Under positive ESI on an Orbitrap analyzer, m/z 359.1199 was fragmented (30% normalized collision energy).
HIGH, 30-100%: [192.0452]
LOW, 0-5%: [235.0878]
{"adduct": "[M+H]+", "formula": "C19H16F2N2O3", "groups": "amide; lactam; benzene ring; aryl fluoride", "smiles": "O=C1CCc2cc(C(=O)N3CCOc4cccc(F)c4C3)c(F)cc2N1"}
